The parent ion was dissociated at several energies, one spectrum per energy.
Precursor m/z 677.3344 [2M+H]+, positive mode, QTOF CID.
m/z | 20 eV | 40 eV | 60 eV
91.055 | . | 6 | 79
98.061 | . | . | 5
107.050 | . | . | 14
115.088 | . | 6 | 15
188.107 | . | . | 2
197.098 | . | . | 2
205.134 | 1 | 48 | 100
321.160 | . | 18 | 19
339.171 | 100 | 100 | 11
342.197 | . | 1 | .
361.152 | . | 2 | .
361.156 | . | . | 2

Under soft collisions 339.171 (C20H23N2O3+) leads; under hard collisions 205.134 (C12H17N2O+) leads.
Formula: C20H22N2O3
Smiles: O=C(Cc1ccccc1O)NCC1CC(=O)N(Cc2ccccc2)C1
